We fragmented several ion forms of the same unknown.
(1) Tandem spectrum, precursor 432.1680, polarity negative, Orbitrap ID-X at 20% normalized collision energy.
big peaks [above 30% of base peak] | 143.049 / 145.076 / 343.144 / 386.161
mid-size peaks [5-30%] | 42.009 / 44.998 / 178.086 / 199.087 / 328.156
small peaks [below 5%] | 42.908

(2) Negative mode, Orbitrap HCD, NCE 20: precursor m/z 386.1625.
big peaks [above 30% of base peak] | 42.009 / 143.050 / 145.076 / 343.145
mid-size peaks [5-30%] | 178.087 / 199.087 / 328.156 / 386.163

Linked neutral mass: 387.1698 from 432.1680 as [M+HCOO]-, 387.1698 from 386.1625 as [M-H]-
{"formula": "C22H21N5O2", "fragments": "from the [M-H]- precursor, 328.156 C20H18N5-, 143.050 C10H7O-", "smiles": "c1cc(-n2nnnc2CNC(=O)COc2ccc3ccccc3c2)cc(C)c1C"}
